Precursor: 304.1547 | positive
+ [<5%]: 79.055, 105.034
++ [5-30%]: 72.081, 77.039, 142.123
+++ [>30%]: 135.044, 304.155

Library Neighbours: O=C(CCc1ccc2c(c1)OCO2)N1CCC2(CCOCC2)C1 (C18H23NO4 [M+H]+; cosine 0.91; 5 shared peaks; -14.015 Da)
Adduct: [M+H]+
Formula: C17H21NO4
Groups: amide, benzene ring
Smiles: O1CCC(CN(C(=O)Cc2ccc3c(c2)OCO3)C2CC2)C1
Instrument: Bruker timsTOF Pro 2
Collision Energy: 20/40/60 eV combined
Ccs: 170.5
